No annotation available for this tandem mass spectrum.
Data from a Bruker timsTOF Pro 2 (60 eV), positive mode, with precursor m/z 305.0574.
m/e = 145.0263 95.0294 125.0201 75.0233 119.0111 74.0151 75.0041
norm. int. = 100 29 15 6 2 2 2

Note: [M+H-CH3OH]+ assumed; M = 305.0574 + 31.0189 = 336.0763 Da.
Elemental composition C13H15F3N2O3S (+2.4 ppm, RDBE 6), picked from 106 formulas within 10 ppm.
Fragment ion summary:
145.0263 C7H4F3+, loss of C5H8N2O2S
125.0201 C7H3F2+, loss of C5H9FN2O2S
75.0233 C6H3+, loss of C6H9F3N2O2S
The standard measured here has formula C13H15F3N2O3S and structure COCCN(CCC#N)S(=O)(=O)c1ccc(C(F)(F)F)cc1.
